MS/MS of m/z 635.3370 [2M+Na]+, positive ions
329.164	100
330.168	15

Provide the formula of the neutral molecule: C17H23FN2O2. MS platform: Bruker timsTOF Pro 2. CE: 60 eV. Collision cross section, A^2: 242.9.
